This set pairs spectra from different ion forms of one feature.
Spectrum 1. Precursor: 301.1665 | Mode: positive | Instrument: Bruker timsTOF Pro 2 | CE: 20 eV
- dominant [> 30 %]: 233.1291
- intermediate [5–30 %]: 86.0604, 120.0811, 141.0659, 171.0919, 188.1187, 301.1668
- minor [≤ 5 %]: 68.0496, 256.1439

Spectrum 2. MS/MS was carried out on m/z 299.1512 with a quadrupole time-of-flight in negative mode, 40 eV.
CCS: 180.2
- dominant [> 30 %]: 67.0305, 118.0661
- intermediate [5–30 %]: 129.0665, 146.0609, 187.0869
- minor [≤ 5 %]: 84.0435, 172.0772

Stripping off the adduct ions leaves 300.1592 from 301.1665 as [M+H]+, 300.1585 from 299.1512 as [M-H]-.
Give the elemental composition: C16H20N4O2
Can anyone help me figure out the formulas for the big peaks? from the [M-H]- precursor, 187.0869 C11H11N2O-, 146.0609 C9H8NO-, 129.0665 C5H9N2O2-, 118.0661 C8H8N-, 67.0305 C3H3N2-
Best-matching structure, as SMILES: O=C(NCc1ccc(Cn2cccn2)cc1)C1CC(O)CN1
